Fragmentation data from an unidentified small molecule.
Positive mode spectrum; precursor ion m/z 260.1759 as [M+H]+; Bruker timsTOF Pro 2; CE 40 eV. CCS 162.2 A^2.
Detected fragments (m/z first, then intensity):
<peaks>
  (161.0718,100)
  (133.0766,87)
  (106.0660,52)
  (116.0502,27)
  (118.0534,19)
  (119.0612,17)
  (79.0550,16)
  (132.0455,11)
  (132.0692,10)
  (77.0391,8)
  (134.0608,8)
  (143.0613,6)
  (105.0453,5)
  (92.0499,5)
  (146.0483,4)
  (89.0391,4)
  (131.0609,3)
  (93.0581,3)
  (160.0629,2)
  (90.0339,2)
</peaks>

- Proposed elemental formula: C15H21N3O
- Canonical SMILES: Cc1ccc(-c2n[nH]cc2CNCC2(C)CCC2)o1
